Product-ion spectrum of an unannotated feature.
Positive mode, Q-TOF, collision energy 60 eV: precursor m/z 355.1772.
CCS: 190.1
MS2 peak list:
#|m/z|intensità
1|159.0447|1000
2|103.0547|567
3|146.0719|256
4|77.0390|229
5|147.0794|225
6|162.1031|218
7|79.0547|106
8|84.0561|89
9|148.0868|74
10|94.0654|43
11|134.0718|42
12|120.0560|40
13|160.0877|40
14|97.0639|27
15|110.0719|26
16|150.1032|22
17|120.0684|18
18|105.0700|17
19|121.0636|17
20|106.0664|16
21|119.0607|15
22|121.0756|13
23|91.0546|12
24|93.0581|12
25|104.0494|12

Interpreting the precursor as [M+H]+ gives M = 355.1772 - 1.0073, i.e. 354.1699 Da.
51 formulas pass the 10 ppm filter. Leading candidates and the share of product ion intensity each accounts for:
C12H22N10OS +0.1 ppm, 100%
C16H23FN4O4 -1.2 ppm, 100%
C19H22N4O3 +2.1 ppm, 100%
C17H27N2O4P -2.6 ppm, 100%
C14H23ClN8O +4.5 ppm, 100%
Fragment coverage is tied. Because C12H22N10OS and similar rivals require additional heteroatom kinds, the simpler C19H22N4O3 is chosen (+2.1 ppm; RDBE 11).
Assign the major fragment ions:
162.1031 C9H12N3+, loss of C10H11NO3
159.0447 C10H7O2+, loss of C9H16N4O
148.0868 C8H10N3+, loss of C11H13NO3
146.0719 C8H8N3+, loss of C11H15NO3
103.0547 C8H7+, loss of C11H16N4O3
94.0654 C6H8N+, loss of C13H15N3O3
84.0561 C3H6N3+, loss of C16H17NO3
79.0547 C6H7+, loss of C13H16N4O3
77.0390 C6H5+, loss of C13H18N4O3; phenyl
Each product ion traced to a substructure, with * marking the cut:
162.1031 *CC1CC(c2nncn2C)CC1*
159.0447 *C(=O)c1cc2cc(C)ccc2o1
148.0868 *C1CC(c2nncn2C)CC1*
146.0719 *C1CC(c2nncn2C)CC1*
Best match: Cc1ccc2oc(C(=O)NCC3CC(c4nncn4C)CC3O)cc2c1 [C19H22N4O3]
